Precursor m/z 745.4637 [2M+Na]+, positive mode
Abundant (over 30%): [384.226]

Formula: C20H31N3O3
Fragments: 384.226 C20H31N3NaO3+
Instrument: Bruker timsTOF Pro 2
Collision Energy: 60 eV
Ccs: 278.9
